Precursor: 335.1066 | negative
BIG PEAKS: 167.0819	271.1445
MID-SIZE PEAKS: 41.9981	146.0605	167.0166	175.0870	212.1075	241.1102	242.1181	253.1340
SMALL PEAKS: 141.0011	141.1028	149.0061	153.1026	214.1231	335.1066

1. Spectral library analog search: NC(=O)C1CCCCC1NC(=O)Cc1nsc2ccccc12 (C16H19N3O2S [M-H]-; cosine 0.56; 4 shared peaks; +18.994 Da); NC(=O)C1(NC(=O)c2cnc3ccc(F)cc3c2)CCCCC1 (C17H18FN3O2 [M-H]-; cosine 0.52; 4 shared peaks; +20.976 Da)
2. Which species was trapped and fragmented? [M-H]-
3. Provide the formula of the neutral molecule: C16H20N2O4S
4. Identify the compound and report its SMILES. CNC(=O)C1(NC(=O)C2Cc3ccccc3S2(=O)=O)CCCC1
5. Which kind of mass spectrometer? Orbitrap ID-X
6. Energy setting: NCE 30%
